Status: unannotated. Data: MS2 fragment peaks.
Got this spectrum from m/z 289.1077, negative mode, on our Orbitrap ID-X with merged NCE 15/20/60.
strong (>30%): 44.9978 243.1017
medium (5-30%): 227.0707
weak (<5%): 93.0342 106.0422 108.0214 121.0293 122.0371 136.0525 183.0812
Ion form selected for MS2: [M+HCOO]-. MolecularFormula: C15H16O3. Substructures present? phenol, methoxy, benzene ring. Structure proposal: COc1cc(O)cc(CCc2cccc(O)c2)c1. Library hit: batatasin III.
